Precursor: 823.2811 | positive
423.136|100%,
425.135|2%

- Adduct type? [2M+Na]+
- Identify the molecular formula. C21H24N2O4S
- Instrument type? Bruker timsTOF Pro 2
- Collision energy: 20 eV
- Collision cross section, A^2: 278.1
